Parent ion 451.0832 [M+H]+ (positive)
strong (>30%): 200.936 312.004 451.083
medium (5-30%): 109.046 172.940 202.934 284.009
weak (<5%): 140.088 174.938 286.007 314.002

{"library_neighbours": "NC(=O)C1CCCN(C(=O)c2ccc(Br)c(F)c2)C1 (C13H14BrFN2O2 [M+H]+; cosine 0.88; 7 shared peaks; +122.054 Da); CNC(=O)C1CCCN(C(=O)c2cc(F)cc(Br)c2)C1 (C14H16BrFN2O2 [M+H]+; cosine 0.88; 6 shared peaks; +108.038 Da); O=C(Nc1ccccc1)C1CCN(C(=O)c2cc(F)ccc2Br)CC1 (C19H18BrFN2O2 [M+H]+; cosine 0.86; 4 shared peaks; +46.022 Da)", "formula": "C21H21BrF2N2O2", "fragments": "312.004 C13H12BrFNO2+", "rdbe": "11", "smiles": "CN(Cc1cccc(F)c1)C(=O)C1CCCN(C(=O)c2ccc(Br)c(F)c2)C1", "instrument": "Bruker timsTOF Pro 2", "collision_energy": "stepped 20/40/60 eV", "ccs": "199.2"}
